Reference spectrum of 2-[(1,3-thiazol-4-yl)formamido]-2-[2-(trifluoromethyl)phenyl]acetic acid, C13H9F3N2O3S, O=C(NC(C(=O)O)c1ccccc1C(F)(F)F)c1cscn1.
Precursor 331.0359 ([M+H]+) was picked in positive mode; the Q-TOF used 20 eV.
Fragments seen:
[285.031, 100] / [111.986, 33] / [243.023, 20] / [287.027, 6] / [331.036, 5] / [174.053, 3]
Ion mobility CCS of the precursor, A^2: 162.0
